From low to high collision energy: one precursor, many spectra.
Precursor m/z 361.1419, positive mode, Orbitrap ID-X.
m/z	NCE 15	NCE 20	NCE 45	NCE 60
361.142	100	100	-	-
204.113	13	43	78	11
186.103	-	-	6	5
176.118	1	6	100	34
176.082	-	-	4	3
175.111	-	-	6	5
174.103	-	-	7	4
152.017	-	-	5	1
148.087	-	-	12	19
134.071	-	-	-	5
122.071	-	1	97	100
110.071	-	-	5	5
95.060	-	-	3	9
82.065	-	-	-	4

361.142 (C18H22ClN4O2+) dominates at low energy and 122.071 (C6H8N3+) at high energy.
ADDUCT: [M+H]+
FRAGMENTS: 204.113 C11H14N3O+, 176.118 C10H14N3+, 148.087 C8H10N3+, 122.071 C6H8N3+
FORMULA: C18H21ClN4O2
NAME: N-(5-chloro-2-methoxyphenyl)-1-(6-methylpyridazin-3-yl)piperidine-4-carboxamide
SMILES: COc1ccc(Cl)cc1NC(=O)C1CCN(c2ccc(C)nn2)CC1
